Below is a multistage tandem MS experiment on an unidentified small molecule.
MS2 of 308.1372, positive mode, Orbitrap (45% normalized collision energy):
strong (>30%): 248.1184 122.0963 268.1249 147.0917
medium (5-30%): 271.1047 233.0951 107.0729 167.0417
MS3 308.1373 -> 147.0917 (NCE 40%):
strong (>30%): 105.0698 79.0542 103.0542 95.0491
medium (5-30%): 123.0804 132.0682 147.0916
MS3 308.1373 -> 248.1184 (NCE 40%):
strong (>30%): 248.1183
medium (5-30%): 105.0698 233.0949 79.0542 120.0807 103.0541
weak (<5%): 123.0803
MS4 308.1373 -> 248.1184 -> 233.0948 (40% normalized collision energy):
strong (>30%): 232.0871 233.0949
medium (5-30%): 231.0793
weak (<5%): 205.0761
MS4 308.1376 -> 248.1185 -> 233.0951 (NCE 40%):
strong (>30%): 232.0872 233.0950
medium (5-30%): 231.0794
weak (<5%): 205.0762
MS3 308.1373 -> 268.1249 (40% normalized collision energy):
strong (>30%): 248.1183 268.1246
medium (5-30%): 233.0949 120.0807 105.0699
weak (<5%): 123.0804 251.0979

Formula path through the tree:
C16H17F3N3+ -(C7H6F3N)-> C9H11N2+
C16H17F3N3+ -(F3H3)-> C16H14N3+ -(CH3)-> C15H11N3+
C16H17F3N3+ -(F3H3)-> C16H14N3+ -(CH3)-> C15H11N3+
C16H17F3N3+ -(F2H2)-> C16H15FN3+
Q: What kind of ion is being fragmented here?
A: [M+H]+
Q: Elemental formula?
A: C16H16F3N3
Q: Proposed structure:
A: Cc1cc(C)cc(NC(N)=Nc2ccccc2C(F)(F)F)c1
Q: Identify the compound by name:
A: 1A-116
